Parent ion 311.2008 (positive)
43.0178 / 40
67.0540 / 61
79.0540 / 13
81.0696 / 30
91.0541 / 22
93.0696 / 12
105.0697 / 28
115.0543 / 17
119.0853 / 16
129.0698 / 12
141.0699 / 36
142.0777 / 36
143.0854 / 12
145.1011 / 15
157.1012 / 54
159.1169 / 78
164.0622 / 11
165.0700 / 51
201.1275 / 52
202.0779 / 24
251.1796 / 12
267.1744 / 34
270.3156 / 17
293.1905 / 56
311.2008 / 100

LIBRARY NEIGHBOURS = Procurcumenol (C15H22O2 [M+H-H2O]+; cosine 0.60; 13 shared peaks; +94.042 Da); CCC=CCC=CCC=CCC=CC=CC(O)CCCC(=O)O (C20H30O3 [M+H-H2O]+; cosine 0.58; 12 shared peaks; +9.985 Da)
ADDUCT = [M+H-2H2O]+
CANDIDATE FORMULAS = C21H30O4 (+0.7 ppm), C11H28F2N6O4 (+1.9 ppm), C12H24F2N10 (-2.0 ppm), C15H31N4O3P (+3.7 ppm), C16H30F4O3 (+4.5 ppm); 12 CHNOPSFCl formulas within 5 ppm
FORMULA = C21H30O4
RDBE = 7
SMILES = CC(=O)C1=CCC2C3CC=C4CC(O)CC(O)C4(C)C3C(O)CC12C
INSTRUMENT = Orbitrap ID-X, MSn scans merged into one pseudo-MS2
COLLISION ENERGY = stepped or merged NCE 20/30/40/60
